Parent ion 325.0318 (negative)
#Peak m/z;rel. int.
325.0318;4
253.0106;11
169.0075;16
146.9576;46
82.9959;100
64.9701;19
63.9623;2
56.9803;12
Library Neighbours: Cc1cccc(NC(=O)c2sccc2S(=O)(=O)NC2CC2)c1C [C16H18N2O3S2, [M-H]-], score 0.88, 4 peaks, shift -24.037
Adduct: [M-H]-
Neutral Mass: 326.0395
Formula: C13H14N2O4S2
Fragments: 253.0106 C10H9N2O2S2-, 169.0075 C6H5N2O2S-, 146.9576 C4H3O2S2-, 82.9959 C4H3S-, 64.9701 HO2S-
Smiles: CC(C(=O)O)N(Cc1cccnc1)S(=O)(=O)c1ccsc1
Name: 2-{N-[(pyridin-3-yl)methyl]thiophene-3-sulfonamido}propanoic acid
Instrument: Orbitrap ID-X, MSn scans merged into one pseudo-MS2
Collision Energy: merged NCE 20/30/40/60
